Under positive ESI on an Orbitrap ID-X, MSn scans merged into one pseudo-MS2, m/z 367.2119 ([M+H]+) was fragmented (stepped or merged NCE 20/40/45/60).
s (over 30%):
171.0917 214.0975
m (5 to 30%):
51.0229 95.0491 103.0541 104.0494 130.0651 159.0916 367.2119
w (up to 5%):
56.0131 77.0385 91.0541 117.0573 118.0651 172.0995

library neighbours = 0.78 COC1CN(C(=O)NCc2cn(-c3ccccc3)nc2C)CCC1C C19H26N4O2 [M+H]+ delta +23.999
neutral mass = 366.2056
formula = C21H26N4O2
fragments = 214.0975 C12H12N3O+; 171.0917 C11H11N2+; 159.0916 C10H11N2+; 130.0651 C9H8N+; 95.0491 C6H7O+
smiles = c1(C)ncc(CNC(=O)N2CC3CC4CC3C2C4OC)n1-c1ccccc1
